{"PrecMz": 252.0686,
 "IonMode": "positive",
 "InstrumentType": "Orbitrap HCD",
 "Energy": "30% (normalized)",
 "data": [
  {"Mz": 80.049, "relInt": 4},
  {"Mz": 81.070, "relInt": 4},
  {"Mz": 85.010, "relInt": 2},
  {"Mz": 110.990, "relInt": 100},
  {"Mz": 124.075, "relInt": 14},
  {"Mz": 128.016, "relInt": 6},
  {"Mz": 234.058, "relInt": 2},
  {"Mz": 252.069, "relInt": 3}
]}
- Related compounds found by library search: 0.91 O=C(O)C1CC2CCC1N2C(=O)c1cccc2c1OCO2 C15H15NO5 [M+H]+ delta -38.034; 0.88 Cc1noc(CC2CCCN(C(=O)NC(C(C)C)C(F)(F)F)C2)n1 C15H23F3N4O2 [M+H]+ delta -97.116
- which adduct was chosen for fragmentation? [M+H]+
- Possible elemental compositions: C12H13NO3S (-1.2 ppm), C10H7F2N5O (-2.2 ppm), C13H6FN5 (+2.4 ppm); 10 CHNOPSFCl formulas within 5 ppm
- Proposed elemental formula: C12H13NO3S
- Fragment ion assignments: 128.016 C5H6NOS+, 124.075 C7H10NO+, 110.990 C5H3OS+
- What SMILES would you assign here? O=C(O)C1CC2CCC1N2C(=O)c1ccsc1
